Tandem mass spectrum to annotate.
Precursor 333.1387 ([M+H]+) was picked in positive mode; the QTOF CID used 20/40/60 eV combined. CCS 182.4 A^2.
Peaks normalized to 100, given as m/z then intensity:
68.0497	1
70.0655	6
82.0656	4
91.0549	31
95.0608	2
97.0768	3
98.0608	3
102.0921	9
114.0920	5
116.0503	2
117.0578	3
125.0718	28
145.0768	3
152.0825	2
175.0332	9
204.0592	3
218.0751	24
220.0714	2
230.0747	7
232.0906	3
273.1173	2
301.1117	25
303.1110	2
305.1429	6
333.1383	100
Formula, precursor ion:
C16H21N4O2S+
Calculated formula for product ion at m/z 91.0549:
C7H7+
Motif-indicating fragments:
91.0549 = benzyl/tropylium
Neutral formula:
C16H20N4O2S
Ring/double-bond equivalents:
9
Write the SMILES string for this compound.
COCCN1CCN(c2nnc(Cc3ccccc3)s2)CC1=O
